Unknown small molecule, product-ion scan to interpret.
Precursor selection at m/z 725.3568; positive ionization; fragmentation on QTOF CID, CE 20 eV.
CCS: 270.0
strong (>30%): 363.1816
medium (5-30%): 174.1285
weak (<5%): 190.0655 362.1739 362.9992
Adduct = [2M+H]+
Formula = C21H22N4O2
Smiles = CC(NC(=O)c1n[nH]c2ccccc2c1=O)c1cccc(N2CCCC2)c1
